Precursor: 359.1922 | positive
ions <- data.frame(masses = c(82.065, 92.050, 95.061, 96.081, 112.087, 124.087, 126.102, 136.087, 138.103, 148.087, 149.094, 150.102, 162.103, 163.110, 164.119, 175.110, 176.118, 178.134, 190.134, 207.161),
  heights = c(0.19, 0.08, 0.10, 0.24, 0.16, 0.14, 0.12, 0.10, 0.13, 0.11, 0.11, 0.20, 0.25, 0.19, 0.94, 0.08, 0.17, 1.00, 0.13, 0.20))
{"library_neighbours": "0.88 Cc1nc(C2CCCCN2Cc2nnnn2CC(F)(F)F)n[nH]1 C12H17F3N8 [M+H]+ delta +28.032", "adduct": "[M+H]+", "formula": "C14H21F3N8", "fragments": "178.134 C10H16N3+, 164.119 C9H14N3+, 162.103 C9H12N3+", "rdbe": "7", "groups": "tertiary amine, piperidine, trifluoromethyl", "smiles": "CC(C)c1nc(C2CCCCN2Cc2nnnn2CC(F)(F)F)n[nH]1", "instrument": "Bruker timsTOF Pro 2", "collision_energy": "60 eV", "ccs": "178.8"}
